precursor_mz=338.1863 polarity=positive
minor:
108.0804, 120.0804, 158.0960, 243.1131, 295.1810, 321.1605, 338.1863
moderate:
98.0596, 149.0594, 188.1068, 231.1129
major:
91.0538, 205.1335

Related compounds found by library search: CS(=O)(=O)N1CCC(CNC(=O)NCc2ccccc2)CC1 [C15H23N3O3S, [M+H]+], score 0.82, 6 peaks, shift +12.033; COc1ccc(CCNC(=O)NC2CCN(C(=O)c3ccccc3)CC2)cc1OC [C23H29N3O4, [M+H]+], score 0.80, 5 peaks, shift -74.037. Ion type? [M+H]+. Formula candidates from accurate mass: C20H23N3O2 (0.0 ppm), C11H25FN7O2P (-0.3 ppm), C12H25ClFN7O (-0.9 ppm), C12H27N5O4S (+1.9 ppm), C17H24FN3O3 (-3.4 ppm); 15 CHNOPSFCl formulas within 5 ppm. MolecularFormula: C20H23N3O2. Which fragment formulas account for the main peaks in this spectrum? 231.1129 C13H15N2O2+, 205.1335 C12H17N2O+, 188.1068 C12H14NO+, 98.0596 C5H8NO+, 91.0538 C7H7+. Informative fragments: 91.0538 = benzyl/tropylium. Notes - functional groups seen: lactam, urea, benzene ring. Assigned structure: Cc1ccc(N2CC(CNC(=O)NCc3ccccc3)CC2=O)cc1. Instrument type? Orbitrap ID-X. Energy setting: 30% (normalized).
